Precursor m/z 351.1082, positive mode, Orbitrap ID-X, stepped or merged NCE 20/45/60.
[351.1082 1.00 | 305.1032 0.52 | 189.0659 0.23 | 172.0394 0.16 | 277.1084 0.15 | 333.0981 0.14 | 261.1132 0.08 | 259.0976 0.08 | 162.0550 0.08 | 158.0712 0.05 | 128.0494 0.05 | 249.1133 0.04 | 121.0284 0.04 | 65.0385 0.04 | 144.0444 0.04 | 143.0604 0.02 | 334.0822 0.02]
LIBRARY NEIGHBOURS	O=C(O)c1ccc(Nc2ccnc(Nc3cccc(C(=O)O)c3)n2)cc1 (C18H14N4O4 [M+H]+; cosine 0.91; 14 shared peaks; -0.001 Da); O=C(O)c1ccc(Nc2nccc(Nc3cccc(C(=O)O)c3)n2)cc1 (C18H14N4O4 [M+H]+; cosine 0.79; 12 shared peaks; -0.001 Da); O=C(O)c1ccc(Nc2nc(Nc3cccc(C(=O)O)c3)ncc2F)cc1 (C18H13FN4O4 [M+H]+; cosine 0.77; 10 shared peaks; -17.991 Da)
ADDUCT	[M+H]+
NEUTRAL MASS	350.1015
FORMULA	C18H14N4O4
PRECURSOR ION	C18H15N4O4+
SMILES	O=C(O)c1cccc(Nc2ccnc(Nc3cccc(C(=O)O)c3)n2)c1
